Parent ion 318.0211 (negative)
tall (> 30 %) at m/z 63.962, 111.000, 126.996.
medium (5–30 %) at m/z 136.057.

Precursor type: [M-H]-
Neutral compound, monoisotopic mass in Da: 319.0281
Possible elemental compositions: C12H14ClNO5S (+0.8 ppm), C6H9F4N7S2 (-4.1 ppm), C13H6F5NO3 (+5.0 ppm); 82 CHNOPSFCl formulas within 10 ppm
Neutral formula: C12H14ClNO5S
Formula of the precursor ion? C12H13ClNO5S-
Present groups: carboxylic acid; methoxy; sulfonamide; benzene ring; aryl chloride
Please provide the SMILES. C=CCN(CC(=O)O)S(=O)(=O)c1ccc(Cl)cc1OC
Instrument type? Bruker timsTOF Pro 2
Which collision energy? 60 eV
CCS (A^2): 164.8
